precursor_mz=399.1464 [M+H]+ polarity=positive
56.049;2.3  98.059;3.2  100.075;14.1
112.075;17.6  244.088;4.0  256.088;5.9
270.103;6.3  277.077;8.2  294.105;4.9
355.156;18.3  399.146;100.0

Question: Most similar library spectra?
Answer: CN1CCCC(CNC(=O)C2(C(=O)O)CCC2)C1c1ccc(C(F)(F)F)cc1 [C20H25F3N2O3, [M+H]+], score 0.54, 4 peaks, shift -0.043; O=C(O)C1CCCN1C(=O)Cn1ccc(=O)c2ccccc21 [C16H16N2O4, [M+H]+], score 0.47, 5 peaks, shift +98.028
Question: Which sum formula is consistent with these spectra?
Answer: C20H19FN4O4
Question: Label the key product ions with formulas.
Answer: 355.156 C19H20FN4O2+, 112.075 C6H10NO+, 100.075 C5H10NO+
Question: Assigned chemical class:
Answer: Quinoline carboxylic acids
Question: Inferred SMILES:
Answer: N1CCOC2CN(c3c(F)cc4c(=O)c(C(=O)O)cn(C5CC5)c4c3C#N)CC12
Question: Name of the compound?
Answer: Finafloxacin
Question: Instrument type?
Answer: Orbitrap ID-X
Question: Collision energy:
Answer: NCE 20
